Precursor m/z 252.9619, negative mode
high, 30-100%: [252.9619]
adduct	[M-H]-
formula	C9H7BrN2O2
instrument	Orbitrap ID-X
collision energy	NCE 20%
